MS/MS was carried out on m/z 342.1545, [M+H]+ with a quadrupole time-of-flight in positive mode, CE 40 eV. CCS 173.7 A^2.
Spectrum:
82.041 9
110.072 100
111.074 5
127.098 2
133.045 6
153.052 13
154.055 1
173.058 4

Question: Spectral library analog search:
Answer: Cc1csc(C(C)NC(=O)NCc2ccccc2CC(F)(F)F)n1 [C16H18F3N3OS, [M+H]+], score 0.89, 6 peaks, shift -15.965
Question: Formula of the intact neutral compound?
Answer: C15H18F3N5O
Question: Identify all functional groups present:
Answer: urea, benzene ring, trifluoromethyl
Question: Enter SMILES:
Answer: CCn1ncc(CNC(=O)NC(C)c2ccccc2C(F)(F)F)n1
